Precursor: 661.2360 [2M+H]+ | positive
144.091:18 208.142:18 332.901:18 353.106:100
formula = C16H18N4O2S
instrument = Bruker timsTOF Pro 2
collision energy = 40 eV
ccs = 241.0
